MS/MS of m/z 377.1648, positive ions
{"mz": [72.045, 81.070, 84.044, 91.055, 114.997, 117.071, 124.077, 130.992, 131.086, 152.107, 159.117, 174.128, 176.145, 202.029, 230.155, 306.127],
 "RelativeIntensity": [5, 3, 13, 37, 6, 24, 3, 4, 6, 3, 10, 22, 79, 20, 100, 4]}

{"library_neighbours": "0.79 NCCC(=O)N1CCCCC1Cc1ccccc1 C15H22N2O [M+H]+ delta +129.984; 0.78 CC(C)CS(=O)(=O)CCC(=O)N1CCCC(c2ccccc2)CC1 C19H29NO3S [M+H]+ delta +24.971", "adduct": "[M+H]+", "neutral_mass": "376.1569", "formula": "C18H24N4O3S", "smiles": "C1CCC(CCc2ccccc2)N1C(=O)CCn1cc(S(N)(=O)=O)cn1", "instrument": "Bruker timsTOF Pro 2", "collision_energy": "40 eV", "ccs": "192.8"}
